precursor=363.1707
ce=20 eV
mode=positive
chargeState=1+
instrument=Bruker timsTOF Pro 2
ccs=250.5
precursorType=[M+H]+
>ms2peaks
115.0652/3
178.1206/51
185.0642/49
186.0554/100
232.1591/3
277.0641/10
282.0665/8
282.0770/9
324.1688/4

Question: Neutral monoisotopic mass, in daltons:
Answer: 362.1630
Question: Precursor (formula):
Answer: C22H23N2O3+
Question: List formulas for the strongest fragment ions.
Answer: 282.0770 C19H10N2O+; 186.0554 C11H8NO2+
Question: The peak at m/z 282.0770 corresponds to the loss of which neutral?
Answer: C3H13O2
Question: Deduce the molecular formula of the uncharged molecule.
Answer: C22H22N2O3
Question: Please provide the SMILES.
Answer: COc1ccc2c(c1)CCCN(C(=O)Cn1ccc3ccccc3c1=O)C2
